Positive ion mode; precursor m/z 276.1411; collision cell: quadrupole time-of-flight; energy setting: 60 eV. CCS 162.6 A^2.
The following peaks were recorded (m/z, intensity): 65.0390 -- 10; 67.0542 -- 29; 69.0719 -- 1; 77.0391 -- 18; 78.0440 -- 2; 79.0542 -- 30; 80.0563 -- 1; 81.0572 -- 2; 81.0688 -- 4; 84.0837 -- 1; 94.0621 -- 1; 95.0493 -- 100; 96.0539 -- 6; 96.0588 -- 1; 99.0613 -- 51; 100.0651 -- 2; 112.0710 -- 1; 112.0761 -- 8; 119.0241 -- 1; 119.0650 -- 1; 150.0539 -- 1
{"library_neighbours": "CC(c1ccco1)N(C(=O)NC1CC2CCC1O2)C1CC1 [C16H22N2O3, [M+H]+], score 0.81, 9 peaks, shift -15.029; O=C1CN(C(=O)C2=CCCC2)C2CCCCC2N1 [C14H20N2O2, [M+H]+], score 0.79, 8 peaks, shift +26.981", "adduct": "[M+H]+", "candidate_formulas": "C6H19F2N7OS (-0.6 ppm), C13H19F2NO3 (+1.9 ppm), C10H20F3NO4 (-2.3 ppm), C11H21F4NS (+2.7 ppm), C9H18FN7S (+3.6 ppm); 14 CHNOPSFCl formulas within 10 ppm", "formula": "C13H19F2NO3", "fragments": "99.0613 C6H8F+; 95.0493 C6H7O+; 79.0542 C6H7+; 77.0391 C6H5+; 67.0542 C5H7+", "smiles": "O=C(NC1CCCC1C(=O)O)C1CCC(F)(F)CC1"}
